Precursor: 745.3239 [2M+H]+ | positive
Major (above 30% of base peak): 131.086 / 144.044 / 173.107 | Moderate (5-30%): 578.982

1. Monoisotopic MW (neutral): 372.1586
2. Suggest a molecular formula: C22H20N4O2
3. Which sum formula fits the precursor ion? C44H41N8O4+
4. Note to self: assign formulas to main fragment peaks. 173.107 C11H13N2+, 144.044 C9H6NO+, 131.086 C10H11+
5. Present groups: amide; benzene ring; indole
6. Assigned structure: C1CCc2ccccc2C1c1noc(CNC(=O)c2cc3ccccc3[nH]2)n1
7. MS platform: Bruker timsTOF Pro 2
8. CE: 60 eV
9. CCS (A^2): 244.3
